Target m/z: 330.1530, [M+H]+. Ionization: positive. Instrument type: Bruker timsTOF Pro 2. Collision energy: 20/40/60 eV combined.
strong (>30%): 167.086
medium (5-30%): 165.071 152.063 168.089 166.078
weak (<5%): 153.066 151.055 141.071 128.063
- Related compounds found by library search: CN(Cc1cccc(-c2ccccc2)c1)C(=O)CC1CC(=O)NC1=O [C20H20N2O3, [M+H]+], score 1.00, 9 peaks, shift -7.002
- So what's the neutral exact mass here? 329.1449
- State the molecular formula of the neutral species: C19H23NO2S
- What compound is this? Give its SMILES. CS(=O)(=O)C1CCCN(C(c2ccccc2)c2ccccc2)C1
